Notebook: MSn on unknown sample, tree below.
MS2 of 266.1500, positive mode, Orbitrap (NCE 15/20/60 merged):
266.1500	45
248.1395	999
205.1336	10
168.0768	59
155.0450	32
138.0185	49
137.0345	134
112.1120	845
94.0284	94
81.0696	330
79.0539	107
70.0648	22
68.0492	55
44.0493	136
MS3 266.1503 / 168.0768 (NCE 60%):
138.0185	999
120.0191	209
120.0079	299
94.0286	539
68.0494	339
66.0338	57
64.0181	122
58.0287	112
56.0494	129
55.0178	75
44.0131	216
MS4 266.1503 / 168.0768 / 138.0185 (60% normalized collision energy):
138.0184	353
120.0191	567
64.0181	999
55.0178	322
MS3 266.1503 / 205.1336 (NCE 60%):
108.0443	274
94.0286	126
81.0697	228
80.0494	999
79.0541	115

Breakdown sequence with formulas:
C13H20N3O3+, minus C6H10O gives C7H10N3O2+
C13H20N3O3+, minus CH3NO2 gives C12H17N2O+
Which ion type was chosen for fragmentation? [M+H]+
Which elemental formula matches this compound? C13H19N3O3
Suggested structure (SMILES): CN(CC1(O)CCCC1)C(=O)c1cc(C(N)=O)c[nH]1
Can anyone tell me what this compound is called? N2-[(1-hydroxycyclopentyl)methyl]-N2-methyl-1H-pyrrole-2,4-dicarboxamide
